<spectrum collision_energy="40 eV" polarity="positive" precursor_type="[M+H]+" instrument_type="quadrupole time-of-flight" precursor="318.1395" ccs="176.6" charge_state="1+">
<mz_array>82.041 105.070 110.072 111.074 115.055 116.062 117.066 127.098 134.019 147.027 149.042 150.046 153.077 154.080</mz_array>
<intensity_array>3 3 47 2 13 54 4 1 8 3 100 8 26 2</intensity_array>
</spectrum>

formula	C15H19N5OS
smiles	c1cccc2c1SCCC2NC(=O)NCCCc1nc[nH]n1
